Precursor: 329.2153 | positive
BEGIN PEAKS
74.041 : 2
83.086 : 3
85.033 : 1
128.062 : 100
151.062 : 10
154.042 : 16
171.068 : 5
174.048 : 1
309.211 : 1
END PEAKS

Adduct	[M+H]+
Neutral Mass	328.2075
Candidate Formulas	C16H26F2N4O (+1.7 ppm), C14H31F2N2O2P (-3.3 ppm), C16H31F3OS (+9.9 ppm); 19 CHNOPSFCl formulas within 10 ppm
Formula	C16H26F2N4O
Groups	urea; pyrazole
Smiles	CC1CCC(C)(CNC(=O)Nc2cnn(C)c2C(F)F)C1(C)C
Instrument	Bruker timsTOF Pro 2
Collision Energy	40 eV
Ccs	179.6
